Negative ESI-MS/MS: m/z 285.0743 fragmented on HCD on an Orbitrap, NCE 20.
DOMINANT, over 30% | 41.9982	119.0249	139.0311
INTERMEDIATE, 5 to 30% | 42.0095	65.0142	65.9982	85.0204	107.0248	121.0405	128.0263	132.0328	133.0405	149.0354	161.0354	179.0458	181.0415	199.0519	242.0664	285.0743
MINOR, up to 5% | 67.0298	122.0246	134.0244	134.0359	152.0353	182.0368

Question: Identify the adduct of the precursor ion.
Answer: [M-H]-
Question: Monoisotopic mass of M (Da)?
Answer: 286.0826
Question: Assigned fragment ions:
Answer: 199.0519 C8H8FN2O3-; 139.0311 C6H4FN2O-; 128.0263 C4H3FN3O-; 42.0095 N3-; 41.9982 CNO-
Question: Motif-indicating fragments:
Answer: 41.9982 = cyanate
Question: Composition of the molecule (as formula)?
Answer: C9H11FN6O4
Question: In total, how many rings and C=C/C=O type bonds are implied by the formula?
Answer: 7
Question: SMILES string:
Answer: c1(=O)nc(N)c(F)cn1C1OC(CO)C(N=[N+]=[N-])C1O
Question: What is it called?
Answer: 3'-Azido-3'-deoxy-5-fluorocytidine
